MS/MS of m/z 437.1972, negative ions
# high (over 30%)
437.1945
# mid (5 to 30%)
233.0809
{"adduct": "[M-H]-", "formula": "C26H30O6", "fragments": "233.0809 C13H13O4-", "rdbe": "12", "class": "Phenylpropanoids and polyketides > Isoflavonoids > O-methylated isoflavonoids", "np_class": "Shikimates and Phenylpropanoids / Isoflavonoids / Isoflavanones", "name": "Tomentosanol A", "smiles": "C=CC(C)(C)c1cc(C2COc3cc(O)c(CC=C(C)C)c(O)c3C2=O)c(OC)cc1O", "reported_from": "Sophora tonkinensis, Sophora tomentosa", "instrument": "Orbitrap ID-X", "collision_energy": "20% (normalized)"}
